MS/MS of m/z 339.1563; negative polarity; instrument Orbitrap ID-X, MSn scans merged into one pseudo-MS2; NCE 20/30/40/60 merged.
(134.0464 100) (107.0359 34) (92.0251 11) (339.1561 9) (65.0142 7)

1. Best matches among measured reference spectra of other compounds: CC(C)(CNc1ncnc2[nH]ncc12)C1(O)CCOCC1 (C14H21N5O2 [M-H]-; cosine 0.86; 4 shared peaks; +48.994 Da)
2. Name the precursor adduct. [M-H]-
3. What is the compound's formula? C17H20N6O2
4. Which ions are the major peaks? 134.0464 C5H4N5-; 65.0142 C3HN2-
5. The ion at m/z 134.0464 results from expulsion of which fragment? C12H15NO2
6. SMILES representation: O=C(CCNc1ncnc2nc[nH]c12)NC(CO)Cc1ccccc1
7. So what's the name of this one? N-(1-hydroxy-3-phenylpropan-2-yl)-3-(9H-purin-6-ylamino)propanamide
